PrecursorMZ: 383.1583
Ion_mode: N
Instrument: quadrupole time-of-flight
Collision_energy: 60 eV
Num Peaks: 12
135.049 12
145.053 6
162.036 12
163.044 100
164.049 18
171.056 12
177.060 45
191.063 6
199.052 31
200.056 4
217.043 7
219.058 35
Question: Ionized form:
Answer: [M-H]-
Question: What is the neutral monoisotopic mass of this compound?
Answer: 384.1649
Question: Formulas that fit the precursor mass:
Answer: C22H22F2N2O2 (+1.7 ppm), C18H18F2N8 (+8.7 ppm), C20H30ClO3P (+9.0 ppm), C20H24N4O2S (+9.3 ppm); 95 CHNOPSFCl formulas within 10 ppm
Question: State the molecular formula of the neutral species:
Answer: C22H22F2N2O2
Question: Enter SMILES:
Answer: O=C1CCc2cc(C(=O)NCC3(c4ccc(F)cc4)CCCC3)c(F)cc2N1
